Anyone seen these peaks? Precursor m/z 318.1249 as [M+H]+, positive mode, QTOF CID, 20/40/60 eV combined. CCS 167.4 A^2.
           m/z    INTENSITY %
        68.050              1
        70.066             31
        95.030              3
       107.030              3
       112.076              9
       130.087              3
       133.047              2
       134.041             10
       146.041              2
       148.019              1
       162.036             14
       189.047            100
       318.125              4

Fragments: 189.047 C10H6FN2O+; 112.076 C6H10NO+; 95.030 C6H4F+; 70.066 C4H8N+
Diagnostic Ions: 70.066 = pyrrolinium (proline/pyrrolidine immonium)
Formula: C16H16FN3O3
Rdbe: 10
Smiles: CC(=O)N1CCC(OC(=O)c2c[nH]nc2-c2ccc(F)cc2)C1
